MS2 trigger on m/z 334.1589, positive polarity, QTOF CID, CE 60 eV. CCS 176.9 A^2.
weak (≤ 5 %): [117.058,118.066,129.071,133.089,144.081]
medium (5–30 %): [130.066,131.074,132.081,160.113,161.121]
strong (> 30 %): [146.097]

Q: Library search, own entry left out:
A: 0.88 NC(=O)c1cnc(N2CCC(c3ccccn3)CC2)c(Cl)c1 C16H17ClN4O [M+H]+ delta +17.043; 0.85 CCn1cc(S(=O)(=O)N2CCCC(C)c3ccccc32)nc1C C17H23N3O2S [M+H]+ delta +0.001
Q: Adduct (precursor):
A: [M+H]+
Q: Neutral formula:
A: C17H23N3O2S
Q: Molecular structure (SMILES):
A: CCc1cccc2c1N(S(=O)(=O)c1cn(C(C)C)cn1)CCC2
Q: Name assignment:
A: 8-ethyl-1-{[1-(propan-2-yl)-1H-imidazol-4-yl]sulfonyl}-1,2,3,4-tetrahydroquinoline
